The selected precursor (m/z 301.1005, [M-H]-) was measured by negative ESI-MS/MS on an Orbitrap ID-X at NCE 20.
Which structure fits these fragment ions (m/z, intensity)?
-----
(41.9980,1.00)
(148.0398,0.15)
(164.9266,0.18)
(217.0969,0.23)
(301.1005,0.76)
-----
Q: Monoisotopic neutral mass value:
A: 302.1089
Q: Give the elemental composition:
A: C16H18N2O2S
Q: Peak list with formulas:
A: 217.0969 C12H13N2O2-; 41.9980 CNO-
Q: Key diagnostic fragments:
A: 41.9980 = cyanate
Q: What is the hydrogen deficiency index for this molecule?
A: 9
Q: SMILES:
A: CCc1ccc(C(=O)NCCNC(=O)c2cccs2)cc1
